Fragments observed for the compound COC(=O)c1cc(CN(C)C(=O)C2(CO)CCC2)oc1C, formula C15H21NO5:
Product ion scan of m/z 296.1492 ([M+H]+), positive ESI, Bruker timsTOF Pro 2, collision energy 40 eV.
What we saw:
mass  I %  assignment
153.055  43  C8H9O3+
121.029  100  C7H5O2+
93.034  5  C6H5O+
